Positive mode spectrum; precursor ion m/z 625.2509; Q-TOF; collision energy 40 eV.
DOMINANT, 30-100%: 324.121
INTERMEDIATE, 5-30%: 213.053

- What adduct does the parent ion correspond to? [2M+Na]+
- Molecular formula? C17H19NO4
- Tentative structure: O=C(O)C1CCCCN1C(=O)CCc1cc2ccccc2o1
- Proposed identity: 1-[3-(1-benzofuran-2-yl)propanoyl]piperidine-2-carboxylic acid
